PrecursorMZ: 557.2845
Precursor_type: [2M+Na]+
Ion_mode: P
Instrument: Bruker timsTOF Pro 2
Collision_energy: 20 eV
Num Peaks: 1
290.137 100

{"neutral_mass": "267.1471", "formula": "C14H21NO4", "fragments": "290.137 C14H21NNaO4+", "rdbe": "5"}
